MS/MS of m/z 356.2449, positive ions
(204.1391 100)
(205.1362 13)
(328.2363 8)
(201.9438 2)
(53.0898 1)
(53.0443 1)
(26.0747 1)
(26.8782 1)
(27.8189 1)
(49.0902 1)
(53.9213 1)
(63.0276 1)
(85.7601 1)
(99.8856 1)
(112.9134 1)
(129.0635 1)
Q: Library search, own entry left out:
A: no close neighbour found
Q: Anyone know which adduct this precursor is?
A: [M+H]+
Q: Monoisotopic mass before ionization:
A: 355.2372
Q: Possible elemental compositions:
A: C20H29N5O (+1.2 ppm), C16H35ClFN3O2 (-7.2 ppm), C17H33N5OS (-8.3 ppm), C12H30FN7O4 (+9.3 ppm); 19 CHNOPSFCl formulas within 10 ppm
Q: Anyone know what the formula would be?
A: C20H29N5O
Q: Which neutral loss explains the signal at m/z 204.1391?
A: C7H12N4
Q: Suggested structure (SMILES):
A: C1CCCCC1n1nnnc1C(C)N1CC(C)OC(c2ccccc2)C1
Q: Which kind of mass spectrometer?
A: Bruker timsTOF Pro 2
Q: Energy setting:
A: 20/40/60 eV combined
Q: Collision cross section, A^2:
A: 280.3
